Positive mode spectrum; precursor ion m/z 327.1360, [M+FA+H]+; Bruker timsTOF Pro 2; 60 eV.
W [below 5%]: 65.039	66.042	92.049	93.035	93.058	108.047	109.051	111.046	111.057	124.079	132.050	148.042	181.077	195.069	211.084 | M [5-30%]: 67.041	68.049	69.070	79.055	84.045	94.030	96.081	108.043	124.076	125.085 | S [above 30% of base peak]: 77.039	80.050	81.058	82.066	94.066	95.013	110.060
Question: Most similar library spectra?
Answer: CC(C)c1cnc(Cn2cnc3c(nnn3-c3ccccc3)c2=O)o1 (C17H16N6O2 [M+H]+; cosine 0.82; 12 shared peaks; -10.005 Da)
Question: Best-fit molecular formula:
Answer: C14H20N2O2S
Question: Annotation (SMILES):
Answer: C1CC(CNC(=O)N2CCCC2c2cccs2)CO1
Question: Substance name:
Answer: N-[(oxolan-3-yl)methyl]-2-(thiophen-2-yl)pyrrolidine-1-carboxamide
